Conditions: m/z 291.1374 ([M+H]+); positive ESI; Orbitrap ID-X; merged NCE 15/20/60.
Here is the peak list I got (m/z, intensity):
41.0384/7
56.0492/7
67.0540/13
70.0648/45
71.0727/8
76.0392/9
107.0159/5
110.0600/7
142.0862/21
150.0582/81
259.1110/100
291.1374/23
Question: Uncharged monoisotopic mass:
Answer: 290.1300
Question: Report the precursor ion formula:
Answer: C12H23N2O4S+
Question: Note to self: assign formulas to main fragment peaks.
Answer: 259.1110 C11H19N2O3S+, 150.0582 C5H12NO2S+, 142.0862 C7H12NO2+, 70.0648 C4H8N+, 67.0540 C5H7+
Question: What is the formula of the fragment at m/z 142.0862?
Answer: C7H12NO2+
Question: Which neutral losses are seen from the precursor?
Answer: CH4O (methanol) to 259.1110
Question: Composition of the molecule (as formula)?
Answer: C12H22N2O4S
Question: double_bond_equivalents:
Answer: 3
Question: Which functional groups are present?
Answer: methoxy, urea
Question: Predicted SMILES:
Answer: COC1(CNC(=O)N2CCS(=O)(=O)CC2C)CCC1
